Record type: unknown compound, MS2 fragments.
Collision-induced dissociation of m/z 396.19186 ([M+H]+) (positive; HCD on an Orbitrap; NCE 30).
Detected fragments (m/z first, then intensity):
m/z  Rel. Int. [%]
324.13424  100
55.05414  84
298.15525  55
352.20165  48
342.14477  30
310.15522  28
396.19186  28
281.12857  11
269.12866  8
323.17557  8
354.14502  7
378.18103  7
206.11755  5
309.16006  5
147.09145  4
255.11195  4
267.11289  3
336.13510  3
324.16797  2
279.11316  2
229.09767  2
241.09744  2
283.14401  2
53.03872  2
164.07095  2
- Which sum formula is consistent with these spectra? C22H25N3O4
- Assigned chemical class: Pyridines and derivatives / Phenylpyridines
- Detected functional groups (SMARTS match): phenol; secondary amine; carbamate; benzene ring; pyridine; piperidine
- SMILES: O=C1Nc2nc(-c3c(O)cccc3OCC3CC3)cc(C3CCCNC3)c2CO1
